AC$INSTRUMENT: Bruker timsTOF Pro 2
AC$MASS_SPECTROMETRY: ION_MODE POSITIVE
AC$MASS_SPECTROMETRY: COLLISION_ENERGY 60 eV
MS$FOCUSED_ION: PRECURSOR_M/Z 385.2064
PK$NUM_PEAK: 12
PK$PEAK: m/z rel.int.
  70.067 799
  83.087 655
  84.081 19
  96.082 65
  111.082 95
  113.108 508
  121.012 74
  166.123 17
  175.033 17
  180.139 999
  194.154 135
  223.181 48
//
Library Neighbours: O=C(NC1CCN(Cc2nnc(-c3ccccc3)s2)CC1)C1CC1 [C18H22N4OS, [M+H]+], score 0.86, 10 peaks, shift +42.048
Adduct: [M+H]+
Formula: C21H28N4OS
Smiles: O=C(CC1CCCC1)NC1CCN(Cc2nnc(-c3ccccc3)s2)CC1
